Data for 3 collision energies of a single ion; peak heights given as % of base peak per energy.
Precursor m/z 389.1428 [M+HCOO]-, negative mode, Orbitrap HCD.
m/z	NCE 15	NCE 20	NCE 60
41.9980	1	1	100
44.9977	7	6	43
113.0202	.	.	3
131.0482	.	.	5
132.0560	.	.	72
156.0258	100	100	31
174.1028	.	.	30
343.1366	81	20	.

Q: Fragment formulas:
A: 343.1366 C18H17F2N4O-, 174.1028 C10H12N3-, 132.0560 C7H6N3-, 41.9980 CNO-
Q: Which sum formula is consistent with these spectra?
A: C18H18F2N4O
Q: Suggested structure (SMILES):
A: c1cnc2c(c1)nc(CCNC(=O)c1cc(F)cc(F)c1)n2CCC
Q: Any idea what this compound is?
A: 3,5-DIFLUORO-N-(2-{3-PROPYL-3H-IMIDAZO[4,5-B]PYRIDIN-2-YL}ETHYL)BENZAMIDE
